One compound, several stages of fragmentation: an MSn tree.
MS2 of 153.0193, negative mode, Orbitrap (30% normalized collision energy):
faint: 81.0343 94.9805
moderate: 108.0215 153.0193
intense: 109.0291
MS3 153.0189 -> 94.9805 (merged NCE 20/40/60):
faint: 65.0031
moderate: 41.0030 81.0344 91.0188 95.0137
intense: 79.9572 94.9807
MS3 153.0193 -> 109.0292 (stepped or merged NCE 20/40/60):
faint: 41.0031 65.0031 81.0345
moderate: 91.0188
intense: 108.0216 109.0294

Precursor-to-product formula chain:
C7H5O4- -(CO2)-> C6H5O2-
Adduct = [M-H]-
Formula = C7H6O4
Smiles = O=C(O)c1cccc(O)c1O
Name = 2,3-Dihydroxybenzoic acid
